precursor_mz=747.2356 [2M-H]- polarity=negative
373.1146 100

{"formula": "C18H19FN4O2S", "instrument": "Bruker timsTOF Pro 2", "collision_energy": "60 eV", "ccs": "258.2"}
